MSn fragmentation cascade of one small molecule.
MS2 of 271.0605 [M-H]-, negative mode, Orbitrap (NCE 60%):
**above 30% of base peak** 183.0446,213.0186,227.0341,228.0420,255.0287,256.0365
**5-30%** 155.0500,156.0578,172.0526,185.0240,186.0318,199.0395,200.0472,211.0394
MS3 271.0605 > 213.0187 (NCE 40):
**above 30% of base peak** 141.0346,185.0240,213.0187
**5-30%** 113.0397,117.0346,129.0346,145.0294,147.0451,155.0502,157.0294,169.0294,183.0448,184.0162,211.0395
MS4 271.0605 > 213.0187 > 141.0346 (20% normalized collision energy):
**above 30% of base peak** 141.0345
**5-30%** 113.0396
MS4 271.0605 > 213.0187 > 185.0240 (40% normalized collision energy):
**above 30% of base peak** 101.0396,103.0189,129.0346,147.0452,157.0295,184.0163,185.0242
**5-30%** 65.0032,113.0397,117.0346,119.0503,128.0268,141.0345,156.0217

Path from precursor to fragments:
C15H11O5- -(C3H6O)-> C12H5O4- -(CO)-> C11H5O3-
FORMULA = C15H12O5
NP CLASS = Shikimates and Phenylpropanoids > Coumarins > Isocoumarins
SMILES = COc1cc(O)c2c(=O)oc3cc(O)cc(C)c3c2c1
NAME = Alternariol monomethyl ether
